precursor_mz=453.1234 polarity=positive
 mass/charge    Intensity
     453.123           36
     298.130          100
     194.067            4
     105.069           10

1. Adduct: [M+H]+
2. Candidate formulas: C22H18ClFN6O2 (-0.6 ppm), C18H27F2N2O3PS2 (-1.7 ppm), C13H26ClFN4O8S (+3.8 ppm), C22H20F4N2O2S (-4.5 ppm); 165 CHNOPSFCl formulas within 5 ppm
3. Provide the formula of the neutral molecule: C22H18ClFN6O2
4. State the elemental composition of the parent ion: C22H19ClFN6O2+
5. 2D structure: Cn1c(=O)c2c(n(C)c1=O)n1c(-c3c(F)cccc3Cl)nnc1n2CCc1ccccc1
6. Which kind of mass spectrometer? Orbitrap ID-X
7. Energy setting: NCE 20
